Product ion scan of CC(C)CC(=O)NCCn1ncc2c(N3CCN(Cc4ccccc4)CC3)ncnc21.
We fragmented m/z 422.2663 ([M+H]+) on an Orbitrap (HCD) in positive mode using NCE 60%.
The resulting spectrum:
# m/z	RA
57.0696	111
91.0539	752
121.0508	50
128.1068	214
162.0774	999
173.0210	159
175.1229	63
188.0930	205
205.1202	60
295.1678	414
321.1834	163
338.2097	46
